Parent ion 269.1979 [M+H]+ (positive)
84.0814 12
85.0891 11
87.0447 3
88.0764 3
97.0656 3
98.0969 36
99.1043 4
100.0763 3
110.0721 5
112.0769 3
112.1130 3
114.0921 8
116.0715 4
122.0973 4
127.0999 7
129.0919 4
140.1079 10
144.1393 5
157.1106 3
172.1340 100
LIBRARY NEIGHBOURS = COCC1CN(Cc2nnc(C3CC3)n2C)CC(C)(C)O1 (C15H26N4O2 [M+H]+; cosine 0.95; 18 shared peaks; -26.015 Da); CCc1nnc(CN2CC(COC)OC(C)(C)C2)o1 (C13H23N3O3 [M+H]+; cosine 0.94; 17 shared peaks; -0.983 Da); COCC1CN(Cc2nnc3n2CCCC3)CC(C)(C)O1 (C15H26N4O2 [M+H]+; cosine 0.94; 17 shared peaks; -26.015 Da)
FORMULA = C13H24N4O2
SMILES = CCn1ncnc1CN1CC(COC)OC(C)(C)C1
INSTRUMENT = Bruker timsTOF Pro 2
COLLISION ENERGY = 40 eV
CCS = 163.6
